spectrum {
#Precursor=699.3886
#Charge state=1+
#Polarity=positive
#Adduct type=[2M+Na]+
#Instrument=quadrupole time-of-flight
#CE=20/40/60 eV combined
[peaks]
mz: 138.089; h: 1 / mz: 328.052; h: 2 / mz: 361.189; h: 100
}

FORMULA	C21H26N2O2
FRAGMENTS	361.189 C21H26N2NaO2+
SMILES	CN(CC1CC(O)C1)C(=O)NCCc1cccc(-c2ccccc2)c1
